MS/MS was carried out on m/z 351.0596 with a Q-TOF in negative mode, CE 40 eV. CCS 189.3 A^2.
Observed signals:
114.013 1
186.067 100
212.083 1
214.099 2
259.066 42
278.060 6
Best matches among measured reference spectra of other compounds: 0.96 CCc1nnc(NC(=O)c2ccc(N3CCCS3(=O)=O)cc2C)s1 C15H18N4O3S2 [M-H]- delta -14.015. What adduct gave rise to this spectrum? [M-H]-. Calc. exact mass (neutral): 352.0664. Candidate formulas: C20H14FO3P (+1.2 ppm), C13H24Cl2F2S2 (+1.2 ppm), C14H16N4O3S2 (+1.4 ppm), C9H11F3N8O2S (-2.6 ppm), C10H15F2N6O2PS (-4.0 ppm); 139 CHNOPSFCl formulas within 10 ppm. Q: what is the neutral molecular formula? C14H16N4O3S2. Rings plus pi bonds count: 9. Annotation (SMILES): Cc1nnc(NC(=O)c2ccc(N3CCCS3(=O)=O)cc2C)s1.
